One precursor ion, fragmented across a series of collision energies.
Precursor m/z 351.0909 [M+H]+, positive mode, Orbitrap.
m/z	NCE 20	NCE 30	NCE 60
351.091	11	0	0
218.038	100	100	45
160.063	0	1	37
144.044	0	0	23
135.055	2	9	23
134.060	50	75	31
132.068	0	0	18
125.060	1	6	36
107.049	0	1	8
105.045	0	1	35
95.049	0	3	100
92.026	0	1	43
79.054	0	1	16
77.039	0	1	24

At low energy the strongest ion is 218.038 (C10H8N3OS+), but at high energy 95.049 (C6H7O+) outgrows it.
Question: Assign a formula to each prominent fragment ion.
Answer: 218.038 C10H8N3OS+; 134.060 C8H8NO+; 95.049 C6H7O+; 92.026 C6H4O+; 79.054 C6H7+; 77.039 C6H5+
Question: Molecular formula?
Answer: C18H14N4O2S
Question: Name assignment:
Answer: 4-[3-(1-benzofuran-2-yl)-5,6-dihydro[1,2,4]triazolo[3,4-b][1,3,4]thiadiazol-6-yl]phenyl methyl ether
Question: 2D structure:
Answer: COc1ccc(C2Nn3c(nnc3-c3cc4ccccc4o3)S2)cc1
